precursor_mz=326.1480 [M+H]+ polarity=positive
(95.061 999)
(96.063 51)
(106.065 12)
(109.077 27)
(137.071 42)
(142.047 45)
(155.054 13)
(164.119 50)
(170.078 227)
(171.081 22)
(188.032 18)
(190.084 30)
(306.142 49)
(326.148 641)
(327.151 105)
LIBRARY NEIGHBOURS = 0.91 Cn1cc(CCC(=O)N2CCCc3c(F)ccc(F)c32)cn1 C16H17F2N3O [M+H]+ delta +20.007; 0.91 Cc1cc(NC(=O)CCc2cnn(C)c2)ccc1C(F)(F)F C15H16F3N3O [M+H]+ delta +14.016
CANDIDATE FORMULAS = C11H24N3O6P (+1.4 ppm), C16H18F3N3O (+1.6 ppm), C18H19N3O3 (-5.9 ppm), C13H27NO4S2 (+7.9 ppm), C13H22F3N3OS (-8.7 ppm); 37 CHNOPSFCl formulas within 10 ppm
FORMULA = C16H18F3N3O
PRECURSOR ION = C16H19F3N3O+
NEUTRAL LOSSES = FH (hydrogen fluoride) to 306.142
SMILES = CCN(C(=O)CCc1cnn(C)c1)c1ccc(C(F)(F)F)cc1
INSTRUMENT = Bruker timsTOF Pro 2
COLLISION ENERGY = stepped 20/40/60 eV
CCS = 183.4
